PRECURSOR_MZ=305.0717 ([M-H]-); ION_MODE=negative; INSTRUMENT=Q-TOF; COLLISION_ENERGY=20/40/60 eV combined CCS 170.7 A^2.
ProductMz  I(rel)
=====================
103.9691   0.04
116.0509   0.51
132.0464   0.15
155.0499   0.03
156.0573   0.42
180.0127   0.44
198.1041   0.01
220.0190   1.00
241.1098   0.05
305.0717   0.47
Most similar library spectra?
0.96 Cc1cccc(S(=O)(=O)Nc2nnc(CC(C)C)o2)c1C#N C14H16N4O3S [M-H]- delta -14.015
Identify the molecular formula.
C13H14N4O3S
Propose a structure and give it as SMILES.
CCCc1nnc(NS(=O)(=O)c2cccc(C)c2C#N)o1
